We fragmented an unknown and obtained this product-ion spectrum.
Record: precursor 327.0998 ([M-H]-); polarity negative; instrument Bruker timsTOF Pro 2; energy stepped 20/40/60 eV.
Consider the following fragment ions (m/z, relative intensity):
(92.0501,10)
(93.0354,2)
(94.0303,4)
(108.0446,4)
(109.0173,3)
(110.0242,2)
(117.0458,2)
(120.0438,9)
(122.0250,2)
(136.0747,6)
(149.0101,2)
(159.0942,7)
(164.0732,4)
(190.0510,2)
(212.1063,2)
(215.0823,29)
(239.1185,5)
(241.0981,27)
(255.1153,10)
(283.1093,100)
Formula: C17H16N2O5
Smiles: CC1CC(NC(=O)c2ccc(C(=O)O)o2)C(=O)N1c1ccccc1
